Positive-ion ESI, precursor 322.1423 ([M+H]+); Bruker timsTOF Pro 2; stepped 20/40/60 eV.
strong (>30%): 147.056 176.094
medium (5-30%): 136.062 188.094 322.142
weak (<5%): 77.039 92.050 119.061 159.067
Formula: C16H15N7O
Name: 5-{[(9-cyclopropyl-9H-purin-6-yl)amino]methyl}-2,3-dihydro-1H-1,3-benzodiazol-2-one
Smiles: O=c1[nH]c2ccc(CNc3ncnc4c3ncn4C3CC3)cc2[nH]1
